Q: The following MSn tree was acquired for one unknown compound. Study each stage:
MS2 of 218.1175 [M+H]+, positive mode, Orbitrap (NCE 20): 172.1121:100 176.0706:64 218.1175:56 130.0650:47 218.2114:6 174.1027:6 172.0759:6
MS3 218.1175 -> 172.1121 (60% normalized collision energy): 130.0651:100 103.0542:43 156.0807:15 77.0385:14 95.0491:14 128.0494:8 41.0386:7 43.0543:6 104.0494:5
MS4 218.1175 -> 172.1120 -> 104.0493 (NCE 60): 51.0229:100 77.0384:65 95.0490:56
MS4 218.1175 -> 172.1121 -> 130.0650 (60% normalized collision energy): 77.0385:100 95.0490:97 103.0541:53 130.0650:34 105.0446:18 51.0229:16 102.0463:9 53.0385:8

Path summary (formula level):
C13H16NO2+ -(CH2O2)-> C12H14N+ -(C3H6)-> C9H8N+
{"formula": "C13H15NO2", "class": "Organoheterocyclic compounds > Indoles and derivatives", "smiles": "n1(C(C)C)cc(CC(=O)O)c2ccccc21"}
